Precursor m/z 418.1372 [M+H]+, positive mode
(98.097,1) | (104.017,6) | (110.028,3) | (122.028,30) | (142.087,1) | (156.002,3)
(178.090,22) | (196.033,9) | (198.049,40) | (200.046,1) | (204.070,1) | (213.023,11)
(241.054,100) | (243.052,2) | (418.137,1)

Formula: C18H25ClFN3O3S
Precursor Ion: C18H26ClFN3O3S+
Smiles: N1(c2ccc(Cl)c(F)c2)CCC(NC(=O)N2CCC(C)(C)S(=O)(=O)CC2)C1
Name: N-[1-(4-chloro-3-fluorophenyl)pyrrolidin-3-yl]-7,7-dimethyl-1,1-dioxo-1lambda6,4-thiazepane-4-carboxamide
Instrument: Bruker timsTOF Pro 2
Collision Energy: 40 eV
Ccs: 193.6
